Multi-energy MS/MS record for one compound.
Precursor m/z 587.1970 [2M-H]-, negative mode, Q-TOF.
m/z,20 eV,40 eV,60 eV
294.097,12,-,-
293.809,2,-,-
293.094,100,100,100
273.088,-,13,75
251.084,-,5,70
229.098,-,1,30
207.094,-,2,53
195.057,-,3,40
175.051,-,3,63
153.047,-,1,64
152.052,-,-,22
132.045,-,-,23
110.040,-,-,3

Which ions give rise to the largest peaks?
293.094 C14H14FN2O4-; 273.088 C14H13N2O4-; 251.084 C12H12FN2O3-; 229.098 C13H13N2O2-; 207.094 C11H12FN2O-; 195.057 C9H8FN2O2-; 175.051 C9H7N2O2-; 153.047 C7H6FN2O-
Give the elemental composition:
C14H15FN2O4
Structure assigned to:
1-{[(3-acetamido-4-fluorophenyl)formamido]methyl}cyclopropane-1-carboxylic acid
Identify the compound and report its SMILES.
CC(=O)Nc1cc(C(=O)NCC2(C(=O)O)CC2)ccc1F
